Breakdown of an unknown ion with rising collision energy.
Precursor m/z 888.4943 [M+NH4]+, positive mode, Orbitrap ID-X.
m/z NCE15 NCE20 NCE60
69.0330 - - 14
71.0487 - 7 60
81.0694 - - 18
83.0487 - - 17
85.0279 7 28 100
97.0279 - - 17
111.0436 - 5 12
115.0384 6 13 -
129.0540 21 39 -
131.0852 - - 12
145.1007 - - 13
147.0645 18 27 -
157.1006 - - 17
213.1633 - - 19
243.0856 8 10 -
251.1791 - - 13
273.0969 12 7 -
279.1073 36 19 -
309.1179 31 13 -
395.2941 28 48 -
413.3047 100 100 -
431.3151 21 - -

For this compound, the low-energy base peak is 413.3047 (C27H41O3+) and the high-energy base peak is 85.0279 (C4H5O2+).
1. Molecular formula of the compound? C44H70O17
2. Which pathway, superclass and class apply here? Terpenoids / Steroids
3. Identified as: PolyphyllinH
4. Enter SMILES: CC1CCC2(OC1)OC1CC3C4CC=C5CC(OC6OC(CO)C(OC7OC(CO)C(O)C7O)C(O)C6OC6OC(C)C(O)C(O)C6O)CCC5(C)C4CCC3(C)C1(O)C2C
